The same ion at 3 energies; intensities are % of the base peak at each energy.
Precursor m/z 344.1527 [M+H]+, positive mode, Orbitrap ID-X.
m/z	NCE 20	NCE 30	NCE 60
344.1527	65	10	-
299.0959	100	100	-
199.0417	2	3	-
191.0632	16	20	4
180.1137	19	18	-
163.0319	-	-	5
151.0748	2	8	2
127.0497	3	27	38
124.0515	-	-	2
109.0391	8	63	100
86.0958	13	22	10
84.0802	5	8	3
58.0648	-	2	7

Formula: C17H21N5OS
Smiles: CN(C)CCCN(C(=O)c1ccn(C)n1)c1nc2ccccc2s1
